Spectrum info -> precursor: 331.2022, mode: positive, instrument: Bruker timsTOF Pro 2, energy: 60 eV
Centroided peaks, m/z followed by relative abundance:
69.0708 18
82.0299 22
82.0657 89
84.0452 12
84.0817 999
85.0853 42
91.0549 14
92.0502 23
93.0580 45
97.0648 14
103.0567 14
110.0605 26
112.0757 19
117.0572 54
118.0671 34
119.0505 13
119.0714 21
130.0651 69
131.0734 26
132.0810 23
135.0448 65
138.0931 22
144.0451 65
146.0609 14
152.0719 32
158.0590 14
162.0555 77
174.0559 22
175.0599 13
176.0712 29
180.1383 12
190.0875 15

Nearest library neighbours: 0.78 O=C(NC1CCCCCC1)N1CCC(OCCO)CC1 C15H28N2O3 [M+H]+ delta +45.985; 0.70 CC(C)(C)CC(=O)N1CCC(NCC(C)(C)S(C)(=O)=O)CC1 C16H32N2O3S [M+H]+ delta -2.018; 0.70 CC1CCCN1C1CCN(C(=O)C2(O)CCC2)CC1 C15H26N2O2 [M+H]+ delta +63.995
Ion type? [M+H]+
Anyone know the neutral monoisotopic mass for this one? 330.1943
Which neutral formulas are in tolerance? C19H26N2O3 (+1.8 ppm), C9H27FN8O2S (-3.8 ppm), C12H23FN8O2 (+6.4 ppm); 26 CHNOPSFCl formulas within 10 ppm
Deduce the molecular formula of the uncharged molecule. C19H26N2O3
Which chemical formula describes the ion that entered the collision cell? C19H27N2O3+
Major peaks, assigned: 162.0555 C9H8NO2+, 135.0448 C8H7O2+, 130.0651 C9H8N+, 84.0817 C5H10N+, 82.0657 C5H8N+
Substructures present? ester, amide, methoxy, aniline nitrogen, benzene ring, piperidine
Give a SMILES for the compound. c1cc(NC2CCN(C(=O)CC3CCC3)CC2)cc(C(=O)OC)c1
